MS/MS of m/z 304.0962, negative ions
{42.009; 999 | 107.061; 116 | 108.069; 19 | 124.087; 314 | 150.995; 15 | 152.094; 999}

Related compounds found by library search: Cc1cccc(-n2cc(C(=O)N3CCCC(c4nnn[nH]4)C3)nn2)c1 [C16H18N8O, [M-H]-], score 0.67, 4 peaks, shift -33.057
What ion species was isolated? [M-H]-
Formulas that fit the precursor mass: C13H20ClNO5 (+1.6 ppm), C14H16ClN5O (-2.8 ppm), C15H11N7O (+3.2 ppm), C7H15F4N7S (-3.6 ppm), C7H21ClN5O4P (+4.9 ppm); 28 CHNOPSFCl formulas within 5 ppm
Elemental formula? C14H16ClN5O
Give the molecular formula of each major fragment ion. 152.094 C6H10N5-; 124.087 C6H10N3-
Hydrogen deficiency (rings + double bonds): 9
Inferred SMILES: O=C(Cc1cccc(Cl)c1)N1CCCC(c2nn[nH]n2)C1
Instrument: Orbitrap ID-X
Energy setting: NCE 60
